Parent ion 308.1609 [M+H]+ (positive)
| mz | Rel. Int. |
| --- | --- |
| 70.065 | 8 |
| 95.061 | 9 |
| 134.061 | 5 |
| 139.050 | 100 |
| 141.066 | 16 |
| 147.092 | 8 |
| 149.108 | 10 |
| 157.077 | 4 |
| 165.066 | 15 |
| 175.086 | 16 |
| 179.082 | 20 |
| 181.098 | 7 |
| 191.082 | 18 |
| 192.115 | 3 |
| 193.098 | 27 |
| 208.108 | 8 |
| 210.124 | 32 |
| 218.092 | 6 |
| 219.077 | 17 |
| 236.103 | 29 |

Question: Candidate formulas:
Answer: C15H21N3O4 (+1.4 ppm), C13H23F2N3OS (+2.1 ppm), C14H26ClNO4 (-4.6 ppm); 21 CHNOPSFCl formulas within 10 ppm
Question: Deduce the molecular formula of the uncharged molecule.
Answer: C15H21N3O4
Question: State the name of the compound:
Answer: 3-{1-[(cyclopropylmethoxy)carbonyl]piperidin-3-yl}-1-methyl-1H-pyrazole-5-carboxylic acid
Question: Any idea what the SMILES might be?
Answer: Cn1nc(C2CCCN(C(=O)OCC3CC3)C2)cc1C(=O)O
Question: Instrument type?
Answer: Bruker timsTOF Pro 2
Question: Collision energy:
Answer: 40 eV
Question: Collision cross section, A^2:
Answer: 170.2
